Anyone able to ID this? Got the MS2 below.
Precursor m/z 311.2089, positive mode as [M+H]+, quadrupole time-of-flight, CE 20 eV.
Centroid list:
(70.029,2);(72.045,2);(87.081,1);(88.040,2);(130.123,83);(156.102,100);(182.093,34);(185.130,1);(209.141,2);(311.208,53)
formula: C15H26N4O3
smiles: CCCC1CN(C(=O)NCc2noc(C(C)(C)C)n2)CCO1
